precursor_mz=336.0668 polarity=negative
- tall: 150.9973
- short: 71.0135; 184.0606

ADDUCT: [M-H]-
NEUTRAL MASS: 337.0732
FORMULA: C14H15N3O5S
FRAGMENTS: 150.9973 C6H3N2OS-, 71.0135 C3H3O2-
SMILES: O=C(O)C1COCCN1C(=O)CCn1cnc2sccc2c1=O
INSTRUMENT: Bruker timsTOF Pro 2
COLLISION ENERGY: 40 eV
CCS: 176.3
